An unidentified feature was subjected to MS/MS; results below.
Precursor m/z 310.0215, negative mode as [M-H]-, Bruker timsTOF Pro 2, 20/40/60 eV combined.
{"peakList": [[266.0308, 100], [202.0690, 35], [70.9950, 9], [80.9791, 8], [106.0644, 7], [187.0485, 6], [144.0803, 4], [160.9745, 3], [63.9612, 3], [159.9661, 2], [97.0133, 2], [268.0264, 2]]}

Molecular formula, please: C13H13NO4S2. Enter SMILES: Cc1ccccc1NS(=O)(=O)c1cc(C)c(C(=O)O)s1.
